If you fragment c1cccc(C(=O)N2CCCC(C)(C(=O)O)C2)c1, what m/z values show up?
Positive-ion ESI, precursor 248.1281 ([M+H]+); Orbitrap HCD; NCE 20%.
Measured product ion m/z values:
0-5%: [126.091 [C7H12NO+]]
5-30%: [98.096 [C6H12N+] 248.128 [C14H18NO3+]]
30-100%: [105.033 [C7H5O+] 202.123 [C13H16NO+] 230.118 [C14H16NO2+]]
